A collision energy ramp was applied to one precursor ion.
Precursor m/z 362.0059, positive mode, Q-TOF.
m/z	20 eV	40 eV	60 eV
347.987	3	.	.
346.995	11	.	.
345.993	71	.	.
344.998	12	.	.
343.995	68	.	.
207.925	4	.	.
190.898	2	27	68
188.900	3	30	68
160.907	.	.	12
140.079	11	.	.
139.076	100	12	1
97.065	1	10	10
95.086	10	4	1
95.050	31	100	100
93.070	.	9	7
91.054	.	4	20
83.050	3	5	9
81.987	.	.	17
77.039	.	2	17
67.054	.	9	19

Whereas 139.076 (C8H11O2+) is the most intense fragment under gentle conditions, 95.050 (C6H7O+) prevails under harsh ones.
Precursor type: [M+H]+
Predicted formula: C13H16BrNO4S
Give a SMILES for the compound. O=C(NCC(C(=O)O)C1CCOCC1)c1cc(Br)cs1
Library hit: 3-[(4-bromothiophen-2-yl)formamido]-2-(oxan-4-yl)propanoic acid
